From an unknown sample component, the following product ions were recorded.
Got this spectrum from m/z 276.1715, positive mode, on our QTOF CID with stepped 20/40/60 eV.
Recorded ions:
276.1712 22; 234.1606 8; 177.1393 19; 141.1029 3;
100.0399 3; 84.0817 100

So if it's [M+H]+, the molecule itself is 276.1715 - 1.0073 = 275.1642 Da.
Filtering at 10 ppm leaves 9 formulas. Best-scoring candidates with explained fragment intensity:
C12H22FN3O3 -1.1 ppm, 80%
C13H26NO3P -2.9 ppm, 77%
C15H21N3O2 +3.1 ppm, 100%
C8H18FN9O +8.7 ppm, 98%
C12H25N3O2S -9.2 ppm, 80%
Fragment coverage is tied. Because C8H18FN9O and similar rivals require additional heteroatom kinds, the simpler C15H21N3O2 is chosen (+3.1 ppm; RDBE 7).
Fragments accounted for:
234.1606 C13H20N3O+, loss of ketene (C2H2O)
177.1393 C11H17N2+, loss of C4H5NO2
141.1029 C7H13N2O+, loss of C8H9NO
100.0399 C4H6NO2+, loss of C11H16N2
84.0817 C5H10N+, loss of C10H12N2O2; tetrahydropyridinium (piperidine type)
Rough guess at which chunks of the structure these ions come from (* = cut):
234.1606 *NCC(=O)N1CCCC(Nc2ccccc2)C1
177.1393 *N1CCCC(Nc2ccccc2)C1
100.0399 *C(=O)CNC(C)=O
84.0817 *C1CCCN(*)C1
The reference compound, CC(=O)NCC(=O)N1CCCC(Nc2ccccc2)C1, has the formula C15H21N3O2.
